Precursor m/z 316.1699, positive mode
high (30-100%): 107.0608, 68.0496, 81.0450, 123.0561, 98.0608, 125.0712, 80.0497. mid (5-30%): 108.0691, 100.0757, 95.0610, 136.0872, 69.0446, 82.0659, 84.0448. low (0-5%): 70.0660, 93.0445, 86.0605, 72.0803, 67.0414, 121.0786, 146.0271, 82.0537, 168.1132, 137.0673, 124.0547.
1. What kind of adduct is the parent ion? [M+H]+
2. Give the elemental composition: C14H25N3O3S
3. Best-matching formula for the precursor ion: C14H26N3O3S+
4. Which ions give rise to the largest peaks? 107.0608 C6H7N2+, 81.0450 C4H5N2+, 68.0496 C4H6N+
5. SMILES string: CC(C)(C)CCS(=O)(=O)N1CCOC(Cn2cccn2)C1
6. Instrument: Bruker timsTOF Pro 2
7. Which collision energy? 60 eV
8. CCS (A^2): 174.2
